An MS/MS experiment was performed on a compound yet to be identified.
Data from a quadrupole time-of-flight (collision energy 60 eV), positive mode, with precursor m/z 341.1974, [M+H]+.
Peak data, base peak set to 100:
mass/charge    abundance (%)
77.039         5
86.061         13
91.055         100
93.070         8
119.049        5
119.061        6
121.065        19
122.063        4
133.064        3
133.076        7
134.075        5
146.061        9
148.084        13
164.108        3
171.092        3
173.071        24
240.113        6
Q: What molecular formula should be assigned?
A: C19H24N4O2
Q: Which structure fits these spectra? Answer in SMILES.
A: O=C(COc1ccccc1CNc1ccnc(C2(C)CC2)n1)N(C)C
Q: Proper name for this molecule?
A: N,N-dimethyl-2-[2-({[2-(1-methylcyclopropyl)pyrimidin-4-yl]amino}methyl)phenoxy]acetamide
